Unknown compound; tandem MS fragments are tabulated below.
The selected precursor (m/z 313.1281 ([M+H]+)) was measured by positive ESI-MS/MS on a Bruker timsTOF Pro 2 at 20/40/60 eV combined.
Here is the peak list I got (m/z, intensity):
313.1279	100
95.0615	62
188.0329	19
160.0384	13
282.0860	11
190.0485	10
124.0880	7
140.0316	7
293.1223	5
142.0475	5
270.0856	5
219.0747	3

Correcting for [M+H]+, the parent compound comes out at 313.1281 - 1.0073 = 312.1208 Da.
Candidates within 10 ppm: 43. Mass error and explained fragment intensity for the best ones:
C9H13FN10O2 +0.4 ppm, 100%
C9H21FN6OS2 +1.9 ppm, 100%
C9H21N4O6P +3.1 ppm, 85%
C14H15F3N4O +3.3 ppm, 100%
Fragment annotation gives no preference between C14H15F3N4O and C9H13FN10O2; C14H15F3N4O is the formula (+3.3 ppm, RDBE 8).
Fragment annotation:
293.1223 C14H15F2N4O+, loss of hydrogen fluoride (FH)
282.0860 C13H11F3N3O+, loss of methylamine (CH5N)
190.0485 C8H7F3NO+, loss of C6H9N3
188.0329 C8H5F3NO+, loss of C6H11N3
160.0384 C7H5F3N+, loss of C7H11N3O
The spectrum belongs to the C14H15F3N4O compound Cc1nc(C(F)(F)F)ccc1C(=O)N(C)Cc1cnn(C)c1.
